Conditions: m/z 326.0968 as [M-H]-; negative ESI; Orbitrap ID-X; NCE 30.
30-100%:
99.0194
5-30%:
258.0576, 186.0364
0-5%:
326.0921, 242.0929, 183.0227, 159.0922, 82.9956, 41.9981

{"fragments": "183.0227 C7H7N2O2S-; 99.0194 C3H3N2O2-; 82.9956 C4H3S-", "diagnostic_ions": "41.9981 = cyanate", "formula": "C17H17N3O2S", "groups": "amide; benzene ring; indole; thiophene", "smiles": "O=C(CNC(=O)c1cccs1)NCCc1c[nH]c2ccccc12", "name": "N-[2-(1H-indol-3-yl)ethyl]-2-[(thiophen-2-yl)formamido]acetamide"}
